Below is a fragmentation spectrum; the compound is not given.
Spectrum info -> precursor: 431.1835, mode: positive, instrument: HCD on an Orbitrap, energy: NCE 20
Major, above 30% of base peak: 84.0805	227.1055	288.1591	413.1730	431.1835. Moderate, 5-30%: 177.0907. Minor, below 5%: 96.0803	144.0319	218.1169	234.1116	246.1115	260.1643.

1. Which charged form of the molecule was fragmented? [M+H]+
2. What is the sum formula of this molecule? C22H27ClN4O3
3. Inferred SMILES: CN(c1ncc(Cl)cn1)C1CCN(C(=O)COc2cccc3c2OC(C)(C)C3)CC1
